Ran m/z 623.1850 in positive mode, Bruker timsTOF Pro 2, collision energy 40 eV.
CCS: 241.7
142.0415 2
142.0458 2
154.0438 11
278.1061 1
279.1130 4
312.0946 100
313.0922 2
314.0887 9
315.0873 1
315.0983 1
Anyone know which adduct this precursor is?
[2M+H]+
Molecular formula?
C12H17N5OS2
Which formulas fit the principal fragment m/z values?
312.0946 C12H18N5OS2+
Which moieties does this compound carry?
thioether
What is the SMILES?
CC(C)(C)c1nnc(CSc2nnc(NC3CC3)s2)o1
Exam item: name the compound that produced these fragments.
5-{[(5-tert-butyl-1,3,4-oxadiazol-2-yl)methyl]sulfanyl}-N-cyclopropyl-1,3,4-thiadiazol-2-amine
